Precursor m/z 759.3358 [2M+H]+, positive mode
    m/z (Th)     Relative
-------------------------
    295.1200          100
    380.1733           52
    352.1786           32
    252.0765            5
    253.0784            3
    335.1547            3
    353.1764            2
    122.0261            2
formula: C20H21N5O3
fragments: 380.1733 C20H22N5O3+; 352.1786 C19H22N5O2+; 295.1200 C16H15N4O2+; 252.0765 C14H10N3O2+
groups: amide; lactam; benzene ring; pyridine; piperazine; imidazole
name: 3-ethyl-4-(3-{1-methyl-2-oxo-1H,2H,3H-imidazo[4,5-b]pyridin-6-yl}benzoyl)piperazin-2-one
smiles: CCC1C(=O)NCCN1C(=O)c1cccc(-c2cnc3[nH]c(=O)n(C)c3c2)c1
instrument: Bruker timsTOF Pro 2
collision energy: 60 eV
ccs: 279.8
